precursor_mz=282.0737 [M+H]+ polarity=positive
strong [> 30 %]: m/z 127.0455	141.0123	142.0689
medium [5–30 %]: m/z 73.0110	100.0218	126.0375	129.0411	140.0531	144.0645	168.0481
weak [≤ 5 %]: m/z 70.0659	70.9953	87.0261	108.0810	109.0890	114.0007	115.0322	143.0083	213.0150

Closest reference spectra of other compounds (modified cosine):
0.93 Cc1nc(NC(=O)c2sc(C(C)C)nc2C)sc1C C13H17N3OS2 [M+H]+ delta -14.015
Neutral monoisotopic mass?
281.0657
Which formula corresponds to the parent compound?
C12H15N3OS2
Identify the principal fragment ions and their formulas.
168.0481 C8H10NOS+, 142.0689 C7H12NS+, 141.0123 C5H5N2OS+, 140.0531 C7H10NS+, 127.0455 C6H9NS+, 126.0375 C6H8NS+, 115.0322 C4H7N2S+, 100.0218 C4H6NS+
Canonical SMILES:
Cc1cnc(NC(=O)c2sc(C(C)C)nc2C)s1
Instrument:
Bruker timsTOF Pro 2
Energy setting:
40 eV
Collision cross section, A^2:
164.0
